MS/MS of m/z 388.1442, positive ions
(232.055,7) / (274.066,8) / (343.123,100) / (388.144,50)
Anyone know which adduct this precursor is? [M+H]+
Best-fit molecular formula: C18H21N5O3S
Candidate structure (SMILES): CC(=O)Nc1nc(C(=O)Nc2cccc(CN3CCCC3C(N)=O)c2)cs1
Compound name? N-{3-[(2-carbamoylpyrrolidin-1-yl)methyl]phenyl}-2-acetamido-1,3-thiazole-4-carboxamide
Instrument: Bruker timsTOF Pro 2
Which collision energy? 20 eV
Collision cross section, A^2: 195.0
